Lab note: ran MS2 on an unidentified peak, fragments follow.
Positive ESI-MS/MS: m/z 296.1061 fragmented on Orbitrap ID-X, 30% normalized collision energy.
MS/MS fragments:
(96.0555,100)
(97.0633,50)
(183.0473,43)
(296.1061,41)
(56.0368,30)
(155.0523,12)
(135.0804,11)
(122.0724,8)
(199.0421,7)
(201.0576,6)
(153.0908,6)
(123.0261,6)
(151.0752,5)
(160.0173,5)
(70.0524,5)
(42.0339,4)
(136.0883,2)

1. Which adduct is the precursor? [M+H]+
2. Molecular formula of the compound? C13H17N3O3S
3. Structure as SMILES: COc1cc(C)c(S(=O)(=O)Nc2cn[nH]c2C)cc1C
